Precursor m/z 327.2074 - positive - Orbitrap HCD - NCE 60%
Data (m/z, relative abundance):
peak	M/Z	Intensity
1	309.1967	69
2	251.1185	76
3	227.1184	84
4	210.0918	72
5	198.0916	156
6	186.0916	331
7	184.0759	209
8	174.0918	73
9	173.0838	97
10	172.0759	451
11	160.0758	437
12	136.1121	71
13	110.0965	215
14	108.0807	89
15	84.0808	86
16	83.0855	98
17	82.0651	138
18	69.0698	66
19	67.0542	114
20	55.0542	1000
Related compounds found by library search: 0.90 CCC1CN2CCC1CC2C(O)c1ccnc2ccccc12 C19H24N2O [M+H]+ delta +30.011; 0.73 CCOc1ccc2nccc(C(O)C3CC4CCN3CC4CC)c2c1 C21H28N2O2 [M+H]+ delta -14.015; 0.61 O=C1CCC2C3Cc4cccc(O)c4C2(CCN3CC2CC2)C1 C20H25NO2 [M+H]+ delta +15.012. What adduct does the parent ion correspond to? [M+H]+. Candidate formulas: C20H26N2O2 (+2.1 ppm), C10H27FN8OS (-3.5 ppm), C12H30N4O4S (+4.1 ppm), C15H27ClN6 (+4.8 ppm); 15 CHNOPSFCl formulas within 5 ppm. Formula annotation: C20H26N2O2. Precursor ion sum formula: C20H27N2O2+. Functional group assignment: alcohol, methoxy, tertiary amine, benzene ring, pyridine, piperidine. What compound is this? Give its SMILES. CCC1CN2CCC1CC2C(O)c1ccnc2ccc(OC)cc12. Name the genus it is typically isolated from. Cinchona.
